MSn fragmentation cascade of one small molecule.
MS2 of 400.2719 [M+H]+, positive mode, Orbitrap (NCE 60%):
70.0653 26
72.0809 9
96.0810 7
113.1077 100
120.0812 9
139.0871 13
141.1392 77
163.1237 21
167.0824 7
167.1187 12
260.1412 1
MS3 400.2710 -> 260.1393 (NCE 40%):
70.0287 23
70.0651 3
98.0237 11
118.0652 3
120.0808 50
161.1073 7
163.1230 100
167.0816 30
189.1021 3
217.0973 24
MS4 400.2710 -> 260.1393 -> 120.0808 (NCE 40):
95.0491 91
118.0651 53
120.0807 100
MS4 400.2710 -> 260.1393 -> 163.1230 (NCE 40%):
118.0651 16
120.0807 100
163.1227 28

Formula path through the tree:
C22H34N5O2+ -(C8H16N2)-> C14H18N3O2+ -(C6H8N2O2)-> C8H10N+
C22H34N5O2+ -(C8H16N2)-> C14H18N3O2+ -(C4H3NO2)-> C10H15N2+
{"formula": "C22H33N5O2", "smiles": "O=C(CCNC(=O)N1CCC(N2CCCC2)C1)N1CCN(c2ccccc2)CC1"}
